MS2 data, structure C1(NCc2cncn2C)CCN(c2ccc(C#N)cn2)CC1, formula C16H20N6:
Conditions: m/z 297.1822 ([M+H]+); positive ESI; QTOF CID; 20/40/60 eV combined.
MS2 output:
| Ion m/z | Relative intensity |
| ----- | ----- |
| 83.061 | 7 |
| 95.061 | 100 |
Collision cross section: 171.1
